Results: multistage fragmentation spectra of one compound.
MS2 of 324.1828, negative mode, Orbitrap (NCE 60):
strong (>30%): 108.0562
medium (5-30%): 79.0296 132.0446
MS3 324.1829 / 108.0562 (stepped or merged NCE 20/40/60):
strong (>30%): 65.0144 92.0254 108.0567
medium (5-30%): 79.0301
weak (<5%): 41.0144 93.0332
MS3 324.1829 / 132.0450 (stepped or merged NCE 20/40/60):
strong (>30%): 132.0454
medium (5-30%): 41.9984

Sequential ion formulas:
C18H22N5O-, minus C13H16N2O gives C5H6N3-
C18H22N5O-, minus C10H16N4 gives C8H6NO-
{"adduct": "[M-H]-", "formula": "C18H23N5O", "smiles": "Cc1ccccc1NC(=O)N1CCC(N(C)c2ccncn2)CC1"}
